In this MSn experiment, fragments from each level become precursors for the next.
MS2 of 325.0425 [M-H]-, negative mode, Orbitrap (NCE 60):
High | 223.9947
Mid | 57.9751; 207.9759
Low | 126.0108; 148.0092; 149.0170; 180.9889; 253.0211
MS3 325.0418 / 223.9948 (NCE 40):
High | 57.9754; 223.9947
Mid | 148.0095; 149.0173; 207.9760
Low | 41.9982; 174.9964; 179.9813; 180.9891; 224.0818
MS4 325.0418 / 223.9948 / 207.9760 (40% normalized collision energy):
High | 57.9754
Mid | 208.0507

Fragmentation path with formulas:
C12H13N4O3S2-, minus C4H7NO2 gives C8H6N3OS2-, minus H2N gives C8H4N2OS2-
Molecular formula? C12H14N4O3S2
Identify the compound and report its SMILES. CCOC(=O)N1CCc2c(sc3[nH]c(=S)n(N)c(=O)c23)C1
